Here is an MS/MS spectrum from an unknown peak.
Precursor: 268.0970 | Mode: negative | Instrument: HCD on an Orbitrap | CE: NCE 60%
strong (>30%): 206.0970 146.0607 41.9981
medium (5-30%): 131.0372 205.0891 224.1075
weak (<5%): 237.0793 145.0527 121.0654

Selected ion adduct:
[M-H]-
Q: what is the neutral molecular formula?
C16H15NO3
Anyone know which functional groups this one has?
carboxylic acid; amide; benzene ring
Which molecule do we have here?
Ftaxilide
Candidate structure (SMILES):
Cc1cccc(C)c1NC(=O)c1ccccc1C(=O)O
